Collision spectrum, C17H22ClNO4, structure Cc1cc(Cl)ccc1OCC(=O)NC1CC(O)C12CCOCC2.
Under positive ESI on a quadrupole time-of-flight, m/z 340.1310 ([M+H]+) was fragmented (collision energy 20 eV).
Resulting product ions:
340.131 (687), 322.120 (392), 304.109 (68), 294.126 (88), 292.110 (208), 200.048 (421), 155.026 (223), 152.107 (89), 140.107 (97), 123.081 (999), 105.070 (482), 95.086 (115), 93.070 (228)
CCS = 181.2
